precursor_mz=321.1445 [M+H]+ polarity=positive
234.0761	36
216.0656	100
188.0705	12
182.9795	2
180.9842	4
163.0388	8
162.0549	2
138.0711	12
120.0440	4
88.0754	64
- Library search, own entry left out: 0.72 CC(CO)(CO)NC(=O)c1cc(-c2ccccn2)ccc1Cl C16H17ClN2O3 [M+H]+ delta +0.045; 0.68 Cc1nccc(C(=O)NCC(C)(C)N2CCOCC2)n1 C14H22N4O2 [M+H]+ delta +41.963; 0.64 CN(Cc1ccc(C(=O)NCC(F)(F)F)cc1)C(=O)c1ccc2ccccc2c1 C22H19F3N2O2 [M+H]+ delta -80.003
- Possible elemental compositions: C16H20N2O5 (0.0 ppm), C7H22F2N8S2 (-1.5 ppm), C12H24F3O4P (+2.5 ppm), C11H21ClN6O3 (+2.7 ppm); 24 CHNOPSFCl formulas within 5 ppm
- Elemental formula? C16H20N2O5
- Calculated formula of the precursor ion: C16H21N2O5+
- What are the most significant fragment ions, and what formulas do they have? 234.0761 C12H12NO4+, 216.0656 C12H10NO3+, 188.0705 C11H10NO2+, 120.0440 C7H6NO+, 88.0754 C4H10NO+
- Index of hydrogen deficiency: 8
- Molecular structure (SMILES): O=C(O)CCCC(=O)Nc1ccccc1C(=O)N1CCOCC1
- Instrument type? Orbitrap ID-X
- Energy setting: 30% (normalized)
